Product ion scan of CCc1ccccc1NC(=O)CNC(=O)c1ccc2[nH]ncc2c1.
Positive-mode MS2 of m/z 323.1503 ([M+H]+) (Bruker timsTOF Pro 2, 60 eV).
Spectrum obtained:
77.039 209 C6H5+
90.034 628 C6H4N+
106.065 213 C7H8N+
117.045 999 C7H5N2+
118.053 984 C7H6N2+
131.061 561 C8H7N2+
145.040 788 C8H5N2O+
174.066 329 C9H8N3O+
Collision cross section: 197.4
